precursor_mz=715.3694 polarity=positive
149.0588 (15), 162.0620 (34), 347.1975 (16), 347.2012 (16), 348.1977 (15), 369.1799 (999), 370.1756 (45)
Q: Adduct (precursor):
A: [2M+Na]+
Q: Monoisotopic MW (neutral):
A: 346.1893
Q: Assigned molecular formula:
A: C19H26N2O4
Q: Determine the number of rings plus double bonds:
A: 8
Q: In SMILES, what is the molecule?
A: CCN(Cc1ccc2c(c1)OCCO2)C(=O)CN1CC(O)C2(CC2)C1
Q: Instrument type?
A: Bruker timsTOF Pro 2
Q: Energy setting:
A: 40 eV
Q: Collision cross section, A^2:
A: 258.3
